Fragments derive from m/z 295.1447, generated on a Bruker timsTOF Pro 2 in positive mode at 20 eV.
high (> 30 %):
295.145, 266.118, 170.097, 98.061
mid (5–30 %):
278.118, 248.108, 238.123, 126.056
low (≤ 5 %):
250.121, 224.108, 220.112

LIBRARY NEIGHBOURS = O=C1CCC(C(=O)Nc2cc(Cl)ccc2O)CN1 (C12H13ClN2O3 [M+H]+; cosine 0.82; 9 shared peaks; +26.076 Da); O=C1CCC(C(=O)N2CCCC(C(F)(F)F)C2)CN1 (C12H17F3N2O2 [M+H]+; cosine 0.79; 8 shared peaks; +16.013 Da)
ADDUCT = [M+H]+
FORMULA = C18H18N2O2
RDBE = 11
SMILES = O=C1CCC(C(=O)Nc2ccccc2-c2ccccc2)CN1
